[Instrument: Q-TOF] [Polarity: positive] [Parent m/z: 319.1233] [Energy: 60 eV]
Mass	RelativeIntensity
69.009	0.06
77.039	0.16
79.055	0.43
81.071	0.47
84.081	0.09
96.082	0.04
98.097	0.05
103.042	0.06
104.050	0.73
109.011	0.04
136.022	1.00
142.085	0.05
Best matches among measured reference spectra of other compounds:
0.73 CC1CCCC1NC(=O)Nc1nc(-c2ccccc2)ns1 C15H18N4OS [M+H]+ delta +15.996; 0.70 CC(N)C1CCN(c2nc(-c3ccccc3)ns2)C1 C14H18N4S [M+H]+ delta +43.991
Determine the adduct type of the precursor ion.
[M+H]+
Monoisotopic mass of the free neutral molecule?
318.1150
Elemental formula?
C15H18N4O2S
MS2 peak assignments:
104.050 C7H6N+, 84.081 C5H10N+, 81.071 C6H9+, 79.055 C6H7+, 77.039 C6H5+
Any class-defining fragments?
84.081 = tetrahydropyridinium (piperidine type); 77.039 = phenyl
Annotated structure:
O=C(Nc1nc(-c2ccccc2)ns1)N1CCC(CO)CC1
Which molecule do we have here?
4-(hydroxymethyl)-N-(3-phenyl-1,2,4-thiadiazol-5-yl)piperidine-1-carboxamide
